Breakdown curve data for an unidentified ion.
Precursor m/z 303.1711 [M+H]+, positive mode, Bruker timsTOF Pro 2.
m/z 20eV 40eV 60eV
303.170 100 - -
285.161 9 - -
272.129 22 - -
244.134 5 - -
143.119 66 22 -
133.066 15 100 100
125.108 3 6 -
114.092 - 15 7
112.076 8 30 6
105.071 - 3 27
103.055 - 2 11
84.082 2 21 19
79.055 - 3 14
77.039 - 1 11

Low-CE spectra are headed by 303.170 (C17H23N2O3+); high-CE spectra are headed by 133.066 (C9H9O+).
FORMULA: C17H22N2O3
SMILES: CNC(=O)C1CCCN(C(=O)Cc2ccc3c(c2)CCO3)C1
